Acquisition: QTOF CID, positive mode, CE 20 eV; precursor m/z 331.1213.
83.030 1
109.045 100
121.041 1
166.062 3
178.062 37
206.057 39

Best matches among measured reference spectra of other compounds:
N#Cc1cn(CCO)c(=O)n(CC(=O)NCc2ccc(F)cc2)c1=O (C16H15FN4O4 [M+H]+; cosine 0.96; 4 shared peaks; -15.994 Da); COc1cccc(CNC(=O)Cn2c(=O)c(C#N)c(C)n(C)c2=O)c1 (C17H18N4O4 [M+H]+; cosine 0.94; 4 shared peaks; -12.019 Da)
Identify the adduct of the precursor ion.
[M+H]+
Mass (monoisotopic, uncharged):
330.1128
Which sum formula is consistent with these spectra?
C16H15FN4O3
Which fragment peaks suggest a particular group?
109.045 = fluorobenzyl
What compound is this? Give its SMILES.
Cc1c(C#N)c(=O)n(CC(=O)NCc2ccc(F)cc2)c(=O)n1C
